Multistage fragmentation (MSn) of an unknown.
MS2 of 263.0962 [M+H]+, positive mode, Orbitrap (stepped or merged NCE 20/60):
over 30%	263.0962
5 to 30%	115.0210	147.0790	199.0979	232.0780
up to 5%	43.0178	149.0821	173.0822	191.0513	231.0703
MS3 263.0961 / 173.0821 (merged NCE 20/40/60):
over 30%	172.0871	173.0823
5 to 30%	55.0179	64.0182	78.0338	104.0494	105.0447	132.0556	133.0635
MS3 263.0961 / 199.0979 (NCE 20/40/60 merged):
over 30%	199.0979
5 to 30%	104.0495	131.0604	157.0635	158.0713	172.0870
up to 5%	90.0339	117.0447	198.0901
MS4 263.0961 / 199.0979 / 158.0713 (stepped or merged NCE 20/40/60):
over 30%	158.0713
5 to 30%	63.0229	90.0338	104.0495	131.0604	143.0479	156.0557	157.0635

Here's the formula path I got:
C12H15N4OS+, minus CH4OS gives C11H11N4+, minus C2H3N gives C9H8N3+
1. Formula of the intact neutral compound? C12H14N4OS
2. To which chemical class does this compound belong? Pyrimidines and pyrimidine derivatives
3. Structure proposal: CC1=C(CCO)SC2=Nc3nc(C)ncc3CN21
4. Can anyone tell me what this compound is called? Thiochrome
